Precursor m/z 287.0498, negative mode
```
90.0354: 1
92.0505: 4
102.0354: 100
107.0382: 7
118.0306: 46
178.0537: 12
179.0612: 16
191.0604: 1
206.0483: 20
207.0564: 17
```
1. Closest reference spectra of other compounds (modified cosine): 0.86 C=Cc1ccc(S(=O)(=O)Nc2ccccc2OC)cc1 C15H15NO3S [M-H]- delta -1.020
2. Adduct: [M-H]-
3. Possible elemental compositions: C14H12N2O3S (+0.7 ppm), C7H18ClN4O2PS (-2.0 ppm), C12H9FN6S (-7.9 ppm); 56 CHNOPSFCl formulas within 10 ppm
4. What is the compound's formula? C14H12N2O3S
5. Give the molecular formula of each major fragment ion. 107.0382 C6H5NO-; 102.0354 C7H4N-; 92.0505 C6H6N-
6. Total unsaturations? 10
7. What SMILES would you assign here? c1cc(C#N)ccc1S(=O)(=O)Nc1ccccc1OC
8. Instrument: Bruker timsTOF Pro 2
9. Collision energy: 60 eV
10. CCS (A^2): 161.9
